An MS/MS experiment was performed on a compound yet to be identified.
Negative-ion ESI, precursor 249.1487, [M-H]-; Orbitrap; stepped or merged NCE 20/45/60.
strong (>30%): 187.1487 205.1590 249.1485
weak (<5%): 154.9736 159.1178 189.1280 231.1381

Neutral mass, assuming [M-H]-: 249.1487 + 1.0073 = 250.1560 Da.
Neutral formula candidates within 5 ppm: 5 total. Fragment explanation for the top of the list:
C9H23N4O2P +0.5 ppm, 53%
C8H19FN6O2 +2.5 ppm, 8%
C15H22O3 -3.7 ppm, 98%
C9H23N4O2P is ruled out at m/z 187.1487, a fragment that C15H22O3 explains as C14H19-.
On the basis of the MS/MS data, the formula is C15H22O3 (-3.7 ppm; 5 rings and double bonds).
Fragment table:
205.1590 C14H21O-, loss of carbon dioxide (CO2)
187.1487 C14H19-, loss of CH2O3
159.1178 C12H15-, loss of C3H6O3
Compound: CC1CCC2C(C(=O)O)=CC3(O)CC(C)(C)CC123; Formula: C15H22O3
Stereochemical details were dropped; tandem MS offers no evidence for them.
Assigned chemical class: Prenol lipids / Sesquiterpenoids
